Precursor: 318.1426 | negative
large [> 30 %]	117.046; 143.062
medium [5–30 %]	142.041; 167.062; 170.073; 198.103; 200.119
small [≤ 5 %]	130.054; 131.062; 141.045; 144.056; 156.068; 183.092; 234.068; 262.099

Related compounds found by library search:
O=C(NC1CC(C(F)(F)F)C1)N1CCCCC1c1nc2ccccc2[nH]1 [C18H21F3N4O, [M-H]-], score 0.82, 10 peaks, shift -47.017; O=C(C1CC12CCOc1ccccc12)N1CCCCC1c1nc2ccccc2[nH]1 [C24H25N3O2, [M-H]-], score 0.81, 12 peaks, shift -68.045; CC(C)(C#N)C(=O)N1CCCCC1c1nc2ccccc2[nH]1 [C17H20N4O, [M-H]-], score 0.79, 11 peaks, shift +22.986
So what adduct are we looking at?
[M-H]-
Which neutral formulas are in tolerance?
C17H19F2N3O (+0.8 ppm), C11H21N5O6 (+2.2 ppm), C16H24ClF2NO (-4.9 ppm), C17H22FN3S (-6.2 ppm), C7H23ClFN9S (+9.1 ppm); 32 CHNOPSFCl formulas within 10 ppm
MolecularFormula:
C17H19F2N3O
Label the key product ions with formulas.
170.073 C10H8N3-, 143.062 C9H7N2-, 117.046 C7H5N2-
Top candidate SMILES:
CC1C(C(=O)N2CCCCC2c2nc3ccccc3[nH]2)C1(F)F
MS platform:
Bruker timsTOF Pro 2
Collision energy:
60 eV
Collision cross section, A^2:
175.6
